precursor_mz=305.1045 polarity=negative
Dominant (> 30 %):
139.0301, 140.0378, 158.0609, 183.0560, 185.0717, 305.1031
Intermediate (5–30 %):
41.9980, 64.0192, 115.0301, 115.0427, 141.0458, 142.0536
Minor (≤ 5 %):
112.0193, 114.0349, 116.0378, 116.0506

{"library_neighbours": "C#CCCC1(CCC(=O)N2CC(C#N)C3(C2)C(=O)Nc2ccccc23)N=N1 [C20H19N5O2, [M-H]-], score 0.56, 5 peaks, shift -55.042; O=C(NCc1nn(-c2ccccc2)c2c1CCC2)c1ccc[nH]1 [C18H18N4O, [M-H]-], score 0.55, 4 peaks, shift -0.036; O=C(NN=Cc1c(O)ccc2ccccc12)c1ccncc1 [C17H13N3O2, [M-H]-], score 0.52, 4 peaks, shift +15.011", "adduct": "[M-H]-", "candidate_formulas": "C17H14N4O2 (+0.3 ppm), C9H16ClFN8O (-0.6 ppm), C10H19F4N2O2P (-0.8 ppm), C14H15FN4O3 (-3.4 ppm); 23 CHNOPSFCl formulas within 5 ppm", "formula": "C17H14N4O2", "fragments": "185.0717 C11H9N2O-; 183.0560 C11H7N2O-; 140.0378 C9H4N2-", "rdbe": "13", "name": "N'-[(5-acetyl-1H-indol-3-yl)methylene]isonicotinohydrazide", "smiles": "CC(=O)c1ccc2[nH]cc(C=NNC(=O)c3ccncc3)c2c1", "instrument": "Orbitrap ID-X, MSn scans merged into one pseudo-MS2", "collision_energy": "stepped or merged NCE 20/40/45/60"}
